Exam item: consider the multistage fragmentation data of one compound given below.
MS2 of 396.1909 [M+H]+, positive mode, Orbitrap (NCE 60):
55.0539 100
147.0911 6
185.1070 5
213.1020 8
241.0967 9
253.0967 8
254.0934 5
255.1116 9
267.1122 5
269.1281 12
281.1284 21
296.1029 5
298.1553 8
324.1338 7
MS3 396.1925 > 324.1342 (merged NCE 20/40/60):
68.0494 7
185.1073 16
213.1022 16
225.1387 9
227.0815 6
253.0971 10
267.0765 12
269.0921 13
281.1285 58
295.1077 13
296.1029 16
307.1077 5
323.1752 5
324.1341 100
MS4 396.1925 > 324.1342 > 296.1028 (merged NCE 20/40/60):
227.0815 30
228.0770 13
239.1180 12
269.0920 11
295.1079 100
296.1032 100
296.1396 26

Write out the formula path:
C22H26N3O4+ -(C4H8O)-> C18H18N3O3+ -(C2H4)-> C16H14N3O3+
Question: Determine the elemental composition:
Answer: C22H25N3O4
Question: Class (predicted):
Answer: Phenylpyridines
Question: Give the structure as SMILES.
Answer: C(Oc1cccc(O)c1-c1cc(C2CCCNC2)c2c(n1)NC(=O)OC2)C1CC1
